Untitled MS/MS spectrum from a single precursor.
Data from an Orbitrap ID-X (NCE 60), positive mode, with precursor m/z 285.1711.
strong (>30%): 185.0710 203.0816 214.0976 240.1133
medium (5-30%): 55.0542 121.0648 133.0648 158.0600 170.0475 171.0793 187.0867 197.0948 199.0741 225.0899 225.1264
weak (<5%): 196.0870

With [M+H]+ as the ion type, we get M = 285.1711 - 1.0073 = 284.1638.
5 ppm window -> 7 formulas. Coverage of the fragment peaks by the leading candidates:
C16H20N4O +0.4 ppm, 89%
C8H22ClFN8 -0.6 ppm, 69%
C8H24N6O3S +2.7 ppm, 6%
C13H21FN4O2 -3.6 ppm, 8%
C11H20F4N4 +5.0 ppm, 19%
Record: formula C16H20N4O; mass accuracy +0.4 ppm; RDBE 9; chosen by fragment support.
Diagnostic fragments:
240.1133 C14H14N3O+, loss of C2H7N
225.0899 C13H11N3O+, loss of C3H10N
214.0976 C12H12N3O+, loss of C4H9N
199.0741 C11H9N3O+, loss of C5H12N
197.0948 C12H11N3+, loss of C4H10NO
185.0710 C11H9N2O+, loss of C5H12N2
171.0793 C10H9N3+, loss of C6H12NO
Substructures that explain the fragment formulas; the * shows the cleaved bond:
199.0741 *N(*)c1nccc(-c2ccc(OC)cc2)n1
185.0710 *c1nccc(-c2ccc(OC)cc2)n1
This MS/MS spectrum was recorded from COc1ccc(-c2ccnc(N3CCC(N)CC3)n2)cc1, which has the formula C16H20N4O.
